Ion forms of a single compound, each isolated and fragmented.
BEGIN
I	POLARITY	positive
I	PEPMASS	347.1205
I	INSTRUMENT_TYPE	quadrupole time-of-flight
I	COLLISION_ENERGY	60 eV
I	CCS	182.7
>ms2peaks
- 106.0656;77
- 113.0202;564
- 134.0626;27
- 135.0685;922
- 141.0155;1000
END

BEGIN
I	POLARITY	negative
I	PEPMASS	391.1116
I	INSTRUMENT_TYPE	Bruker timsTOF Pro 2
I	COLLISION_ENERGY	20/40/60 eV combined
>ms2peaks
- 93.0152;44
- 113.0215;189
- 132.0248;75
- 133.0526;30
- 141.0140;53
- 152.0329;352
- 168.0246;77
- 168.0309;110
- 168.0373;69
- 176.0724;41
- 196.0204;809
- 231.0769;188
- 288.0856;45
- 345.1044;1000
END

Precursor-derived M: 346.1132 from 347.1205 as [M+H]+; 346.1134 from 391.1116 as [M+HCOO]-.
1. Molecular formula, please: C18H16F2N2O3
2. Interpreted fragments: from the [M+H]+ precursor, 141.0155 C7H3F2O+; 113.0202 C6H3F2+; 106.0656 C7H8N+
3. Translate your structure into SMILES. C(=O)(CNC(=O)c1ccc(F)c(F)c1)N(C)c1ccc2c(c1)CCO2
